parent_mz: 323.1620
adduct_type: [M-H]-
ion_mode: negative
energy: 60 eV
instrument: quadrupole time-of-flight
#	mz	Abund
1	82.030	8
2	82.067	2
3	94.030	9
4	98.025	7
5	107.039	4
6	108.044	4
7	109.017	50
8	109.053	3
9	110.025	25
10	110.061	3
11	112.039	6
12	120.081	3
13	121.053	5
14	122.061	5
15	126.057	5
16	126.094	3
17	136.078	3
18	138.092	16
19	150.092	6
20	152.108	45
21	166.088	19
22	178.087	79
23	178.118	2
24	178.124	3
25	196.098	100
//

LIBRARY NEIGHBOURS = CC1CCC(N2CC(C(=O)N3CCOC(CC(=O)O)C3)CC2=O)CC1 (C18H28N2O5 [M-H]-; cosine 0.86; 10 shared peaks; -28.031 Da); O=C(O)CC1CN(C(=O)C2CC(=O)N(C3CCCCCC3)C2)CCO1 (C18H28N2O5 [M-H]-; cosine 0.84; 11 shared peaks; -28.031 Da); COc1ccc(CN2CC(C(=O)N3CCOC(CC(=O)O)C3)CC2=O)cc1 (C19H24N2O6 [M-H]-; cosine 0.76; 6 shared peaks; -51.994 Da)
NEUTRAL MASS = 324.1685
FORMULA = C16H24N2O5
SMILES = O=C(O)CC1CN(C(=O)C2CC(=O)N(C3CCCC3)C2)CCO1
NAME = 2-[4-(1-cyclopentyl-5-oxopyrrolidine-3-carbonyl)morpholin-2-yl]acetic acid
